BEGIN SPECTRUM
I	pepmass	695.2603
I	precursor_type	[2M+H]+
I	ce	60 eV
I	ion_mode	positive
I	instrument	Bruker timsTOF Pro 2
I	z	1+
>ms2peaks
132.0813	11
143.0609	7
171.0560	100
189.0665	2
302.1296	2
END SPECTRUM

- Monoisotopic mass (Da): 347.1270
- Which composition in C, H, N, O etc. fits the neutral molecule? C20H17N3O3
- MS2 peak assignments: 171.0560 C10H7N2O+; 143.0609 C9H7N2+; 132.0813 C9H10N+
- Note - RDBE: 14
- Chemical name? 2-[3-(1H-pyrazol-1-yl)benzoyl]-1,2,3,4-tetrahydroisoquinoline-3-carboxylic acid
- Annotation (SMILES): O=C(O)C1Cc2ccccc2CN1C(=O)c1cccc(-n2cccn2)c1
